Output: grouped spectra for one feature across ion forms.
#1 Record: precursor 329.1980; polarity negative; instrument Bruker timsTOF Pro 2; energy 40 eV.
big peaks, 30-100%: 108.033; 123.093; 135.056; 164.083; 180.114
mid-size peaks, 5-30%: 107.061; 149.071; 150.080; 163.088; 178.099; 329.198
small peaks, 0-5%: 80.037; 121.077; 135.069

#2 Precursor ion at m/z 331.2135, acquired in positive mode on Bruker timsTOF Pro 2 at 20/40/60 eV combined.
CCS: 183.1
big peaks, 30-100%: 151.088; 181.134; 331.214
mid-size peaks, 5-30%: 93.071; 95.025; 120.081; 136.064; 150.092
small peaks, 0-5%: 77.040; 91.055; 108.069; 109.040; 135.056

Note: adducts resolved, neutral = 330.2053 from 329.1980 as [M-H]-, 330.2062 from 331.2135 as [M+H]+.
{"formula": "C18H26N4O2", "fragments": "from the [M+H]+ precursor, 181.134 C10H17N2O+, 151.088 C8H11N2O+, 150.092 C9H12NO+, 120.081 C8H10N+, 95.025 C4H3N2O+", "smiles": "COc1c(C)cnc(CN(C)C(=O)c2c[nH]nc2C(C)(C)C)c1C"}
